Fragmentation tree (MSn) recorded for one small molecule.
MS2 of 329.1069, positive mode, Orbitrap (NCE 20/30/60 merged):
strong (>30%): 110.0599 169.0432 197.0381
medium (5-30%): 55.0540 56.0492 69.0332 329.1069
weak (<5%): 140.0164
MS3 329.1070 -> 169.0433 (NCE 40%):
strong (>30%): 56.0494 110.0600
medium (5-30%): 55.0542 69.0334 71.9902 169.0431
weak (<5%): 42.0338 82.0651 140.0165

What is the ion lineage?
C16H17N4O2S+ -(C9H8N2O)-> C7H9N2OS+
- Adduct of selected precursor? [M+H]+
- Give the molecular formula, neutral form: C16H16N4O2S
- Annotation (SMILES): Cc1ccc(-c2noc(CSc3nc(=O)c(C)c(C)[nH]3)n2)cc1
